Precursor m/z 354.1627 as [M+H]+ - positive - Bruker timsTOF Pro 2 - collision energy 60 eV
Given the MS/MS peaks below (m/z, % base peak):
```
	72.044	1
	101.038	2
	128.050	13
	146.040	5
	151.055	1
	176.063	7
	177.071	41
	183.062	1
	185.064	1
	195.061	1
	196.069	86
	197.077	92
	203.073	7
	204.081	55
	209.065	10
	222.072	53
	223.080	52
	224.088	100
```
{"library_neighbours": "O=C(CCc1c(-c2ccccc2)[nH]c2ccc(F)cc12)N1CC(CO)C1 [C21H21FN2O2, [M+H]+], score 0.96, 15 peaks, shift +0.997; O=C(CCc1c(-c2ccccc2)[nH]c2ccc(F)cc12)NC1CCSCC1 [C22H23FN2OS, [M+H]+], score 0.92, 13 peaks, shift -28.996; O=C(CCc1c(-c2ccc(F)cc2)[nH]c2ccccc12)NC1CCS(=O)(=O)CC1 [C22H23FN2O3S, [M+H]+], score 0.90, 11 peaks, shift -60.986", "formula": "C20H20FN3O2", "groups": "amide; benzene ring; indole; aryl fluoride", "smiles": "C(Cc1c(-c2ccccc2)[nH]c2ccc(F)cc12)C(=O)NCCC(N)=O"}
